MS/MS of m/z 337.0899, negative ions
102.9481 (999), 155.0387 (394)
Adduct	[M+Cl]-
Formula	C15H18N4OS
Smiles	CCC(C(=O)Nc1nnc2n1CCCS2)c1ccccc1
Instrument	Orbitrap ID-X
Collision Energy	NCE 60
